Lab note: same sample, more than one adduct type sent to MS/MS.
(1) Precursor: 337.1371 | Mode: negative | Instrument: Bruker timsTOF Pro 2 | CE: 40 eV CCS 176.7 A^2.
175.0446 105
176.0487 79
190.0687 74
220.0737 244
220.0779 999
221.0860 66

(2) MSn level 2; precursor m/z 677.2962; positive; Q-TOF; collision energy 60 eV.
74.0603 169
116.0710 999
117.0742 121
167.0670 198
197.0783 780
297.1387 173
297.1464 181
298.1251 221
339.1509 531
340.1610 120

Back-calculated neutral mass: 338.1444 from 337.1371 as [M-H]-, 338.1445 from 677.2962 as [2M+H]+.
Q: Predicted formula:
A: C17H20F2N2O3
Q: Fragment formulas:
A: from the [2M+H]+ precursor, 167.0670 C10H9F2+, 74.0603 C3H8NO+
Q: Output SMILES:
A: CC(=O)N1CC(NC(=O)C2(c3ccc(F)cc3F)CCOCC2)C1
